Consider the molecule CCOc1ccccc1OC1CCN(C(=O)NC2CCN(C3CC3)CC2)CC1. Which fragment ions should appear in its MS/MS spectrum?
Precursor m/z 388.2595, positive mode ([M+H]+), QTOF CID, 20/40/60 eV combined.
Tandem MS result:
{"moz": [84.081, 110.061, 122.097, 124.113, 137.024, 167.119, 222.150, 388.260], "rel": [7, 3, 3, 24, 9, 100, 39, 88], "ann": ["C5H10N+", "C6H8NO+", "C8H12N+", "C8H14N+", "", "C9H15N2O+", "C13H20NO2+", "C22H34N3O3+"]}
